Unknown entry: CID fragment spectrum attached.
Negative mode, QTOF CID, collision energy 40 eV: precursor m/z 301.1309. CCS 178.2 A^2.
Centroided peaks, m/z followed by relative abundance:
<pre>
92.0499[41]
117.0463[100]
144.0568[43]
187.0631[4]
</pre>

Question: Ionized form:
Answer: [M-H]-
Question: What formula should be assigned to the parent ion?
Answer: C15H17N4O3-
Question: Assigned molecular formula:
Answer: C15H18N4O3
Question: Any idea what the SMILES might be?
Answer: c1(-n2ncc(C(=O)NC(C)(CC)CC(=O)O)n2)ccccc1
